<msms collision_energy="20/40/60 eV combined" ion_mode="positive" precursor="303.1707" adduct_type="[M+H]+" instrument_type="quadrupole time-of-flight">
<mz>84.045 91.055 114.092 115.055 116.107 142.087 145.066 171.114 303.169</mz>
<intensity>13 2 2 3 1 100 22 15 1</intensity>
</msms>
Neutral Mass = 302.1630
Fragments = 171.114 C8H15N2O2+; 145.066 C10H9O+; 142.087 C7H12NO2+
Formula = C17H22N2O3
Smiles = Cc1oc2ccccc2c1CNC(=O)N1CC(C)OC(C)C1
